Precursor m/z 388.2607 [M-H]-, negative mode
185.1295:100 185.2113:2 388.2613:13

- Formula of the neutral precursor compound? C22H35N3O3
- For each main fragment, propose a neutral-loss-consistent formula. 185.1295 C9H17N2O2-
- Which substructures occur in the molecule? carboxylic acid, tertiary amine, urea, benzene ring
- Give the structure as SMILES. Cc1ccccc1C(NC(=O)N1CCCC(N(C)CC(=O)O)CC1)C(C)(C)C
- Which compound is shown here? 2-[(1-{[2,2-dimethyl-1-(2-methylphenyl)propyl]carbamoyl}azepan-4-yl)(methyl)amino]acetic acid
- Which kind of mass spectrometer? Bruker timsTOF Pro 2
- Which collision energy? 20/40/60 eV combined
- Collision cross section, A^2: 194.3
